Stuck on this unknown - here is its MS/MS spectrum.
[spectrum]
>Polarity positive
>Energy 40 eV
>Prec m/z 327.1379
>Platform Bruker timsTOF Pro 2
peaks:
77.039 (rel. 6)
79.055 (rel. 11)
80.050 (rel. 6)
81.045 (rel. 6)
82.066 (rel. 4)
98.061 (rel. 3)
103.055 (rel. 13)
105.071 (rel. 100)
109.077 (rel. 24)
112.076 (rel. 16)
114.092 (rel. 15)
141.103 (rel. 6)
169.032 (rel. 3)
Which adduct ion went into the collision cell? [M+H]+. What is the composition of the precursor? C15H23N2O4S+. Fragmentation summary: 141.103 C7H13N2O+, 114.092 C6H12NO+, 112.076 C6H10NO+, 109.077 C6H9N2+, 105.071 C8H9+, 103.055 C8H7+, 81.045 C4H5N2+, 79.055 C6H7+. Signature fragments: 77.039 = phenyl. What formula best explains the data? C15H22N2O4S. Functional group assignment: amide, methoxy, sulfonamide, benzene ring, pyrrolidine. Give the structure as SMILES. C1CCC(COC)(C(N)=O)N1S(=O)(=O)c1ccccc1CC.
